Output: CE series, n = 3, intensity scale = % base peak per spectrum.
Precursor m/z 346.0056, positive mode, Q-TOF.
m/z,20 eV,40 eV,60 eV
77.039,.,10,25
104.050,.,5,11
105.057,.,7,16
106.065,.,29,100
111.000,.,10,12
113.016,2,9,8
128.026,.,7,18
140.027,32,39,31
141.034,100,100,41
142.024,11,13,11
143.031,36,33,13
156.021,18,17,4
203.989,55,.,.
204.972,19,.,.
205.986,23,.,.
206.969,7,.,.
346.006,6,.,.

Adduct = [M+H]+
Fragments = 204.972 C7H6ClO3S+, 203.989 C7H7ClNO2S+, 140.027 C7H7ClN+, 128.026 C6H7ClN+, 111.000 C6H4Cl+, 106.065 C7H8N+, 105.057 C7H7N+, 104.050 C7H6N+
Formula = C14H13Cl2NO3S
Smiles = COc1ccc(Cl)cc1S(=O)(=O)Nc1cccc(Cl)c1C
